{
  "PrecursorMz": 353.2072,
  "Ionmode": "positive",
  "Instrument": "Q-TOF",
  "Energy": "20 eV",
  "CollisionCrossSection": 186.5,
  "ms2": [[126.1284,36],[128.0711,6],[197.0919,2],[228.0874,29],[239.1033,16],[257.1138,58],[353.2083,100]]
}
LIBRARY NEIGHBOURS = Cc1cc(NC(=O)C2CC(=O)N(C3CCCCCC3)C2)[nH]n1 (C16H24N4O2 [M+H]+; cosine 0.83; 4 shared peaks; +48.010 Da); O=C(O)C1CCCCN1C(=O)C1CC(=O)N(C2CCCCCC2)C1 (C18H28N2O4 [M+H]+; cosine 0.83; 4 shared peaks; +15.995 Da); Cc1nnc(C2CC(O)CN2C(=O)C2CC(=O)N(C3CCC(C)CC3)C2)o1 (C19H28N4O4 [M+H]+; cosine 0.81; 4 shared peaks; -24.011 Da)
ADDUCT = [M+H]+
CANDIDATE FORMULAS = C18H28N2O5 (+0.3 ppm), C19H32N2S2 (-2.2 ppm), C14H32N4O2S2 (+9.2 ppm); 37 CHNOPSFCl formulas within 10 ppm
FORMULA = C18H28N2O5
PRECURSOR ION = C18H29N2O5+
SMILES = CC1CCC(N2CC(C(=O)N3CCOC(CC(=O)O)C3)CC2=O)CC1
NAME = 2-{4-[1-(4-methylcyclohexyl)-5-oxopyrrolidine-3-carbonyl]morpholin-2-yl}acetic acid
